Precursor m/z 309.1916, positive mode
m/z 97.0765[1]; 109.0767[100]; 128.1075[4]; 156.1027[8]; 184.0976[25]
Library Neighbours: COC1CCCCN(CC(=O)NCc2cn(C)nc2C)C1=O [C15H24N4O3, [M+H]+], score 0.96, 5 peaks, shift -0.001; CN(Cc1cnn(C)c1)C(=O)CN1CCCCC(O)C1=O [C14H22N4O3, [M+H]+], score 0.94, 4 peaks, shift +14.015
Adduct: [M+H]+
Formula: C15H24N4O3
Fragments: 184.0976 C9H14NO3+; 156.1027 C8H14NO2+; 128.1075 C7H14NO+; 109.0767 C6H9N2+
Rdbe: 6
Groups: amide; lactam; methoxy; pyrazole
Smiles: COC1CCCCN(CC(=O)NCc2cnn(C)c2C)C1=O
Instrument: Bruker timsTOF Pro 2
Collision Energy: 20 eV
Ccs: 167.4
